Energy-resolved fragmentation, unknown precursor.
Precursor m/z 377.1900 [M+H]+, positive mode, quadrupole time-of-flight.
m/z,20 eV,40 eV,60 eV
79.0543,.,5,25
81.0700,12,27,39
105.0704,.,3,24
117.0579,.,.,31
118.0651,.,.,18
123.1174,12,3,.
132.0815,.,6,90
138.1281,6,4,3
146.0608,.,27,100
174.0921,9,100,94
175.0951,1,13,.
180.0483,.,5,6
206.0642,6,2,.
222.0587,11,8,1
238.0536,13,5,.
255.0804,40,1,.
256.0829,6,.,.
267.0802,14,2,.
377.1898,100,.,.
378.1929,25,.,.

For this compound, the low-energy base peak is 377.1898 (C20H29N2O3S+) and the high-energy base peak is 146.0608 (C9H8NO+).
Question: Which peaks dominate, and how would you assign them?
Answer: 238.0536 C11H12NO3S+, 222.0587 C11H12NO2S+, 174.0921 C11H12NO+, 146.0608 C9H8NO+, 132.0815 C9H10N+, 123.1174 C9H15+, 118.0651 C8H8N+, 117.0579 C8H7N+
Question: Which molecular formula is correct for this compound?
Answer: C20H28N2O3S
Question: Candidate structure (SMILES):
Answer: C(C)(=O)N1CCCc2ccc(S(=O)(=O)N3CCCC3C3CCCC3)cc21
